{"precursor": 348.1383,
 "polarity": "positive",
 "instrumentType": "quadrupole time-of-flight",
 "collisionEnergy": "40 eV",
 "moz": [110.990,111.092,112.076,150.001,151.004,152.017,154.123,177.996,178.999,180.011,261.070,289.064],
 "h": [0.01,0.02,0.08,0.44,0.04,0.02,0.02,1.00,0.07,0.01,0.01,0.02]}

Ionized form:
[M+H]+
Deduce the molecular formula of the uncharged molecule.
C17H21N3O3S
Molecular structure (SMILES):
CC(C)NC(=O)C1CCN(C(=O)c2cnc(-c3ccco3)s2)CC1
